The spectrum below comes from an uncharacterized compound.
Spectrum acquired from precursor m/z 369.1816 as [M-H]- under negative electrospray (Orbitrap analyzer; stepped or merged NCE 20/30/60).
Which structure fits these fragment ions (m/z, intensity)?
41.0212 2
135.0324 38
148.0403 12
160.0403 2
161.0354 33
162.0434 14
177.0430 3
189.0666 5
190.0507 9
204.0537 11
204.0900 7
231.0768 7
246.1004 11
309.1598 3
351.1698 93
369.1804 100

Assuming [M-H]-, subtracting the adduct gives 369.1816 + 1.0073 = 370.1889 Da for the neutral.
Even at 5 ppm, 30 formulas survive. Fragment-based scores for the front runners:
C21H26N2O4 -1.0 ppm, 99%
C16H27ClN6O2 +1.3 ppm, 99%
C12H28FN6O4P -1.3 ppm, 76%
C15H27N6O3P +1.8 ppm, 99%
C14H23FN8O3 +3.1 ppm, 99%
Result: C21H26N2O4 (-1.0 ppm, RDBE 10). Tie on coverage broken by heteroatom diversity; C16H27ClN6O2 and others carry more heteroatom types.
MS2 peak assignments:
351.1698 C21H23N2O3-, loss of water (H2O)
246.1004 C13H14N2O3-, loss of C8H11O
204.0537 C10H8N2O3-, loss of C11H17O
162.0434 C8H6N2O2-, loss of C13H19O2
161.0354 C8H5N2O2-, loss of C13H20O2
148.0403 C8H6NO2-, loss of C13H19NO2
135.0324 C7H5NO2-, loss of C14H20NO2
Putative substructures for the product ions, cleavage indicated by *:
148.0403 *c1ccc(*)c2c1NC(=O)CO2
Assigned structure C1Oc2c(C(O)CNC(C)(C)Cc3ccccc3C)ccc(O)c2NC1=O; molecular formula C21H26N2O4.
Name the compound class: Benzoxazines / Benzoxazinones
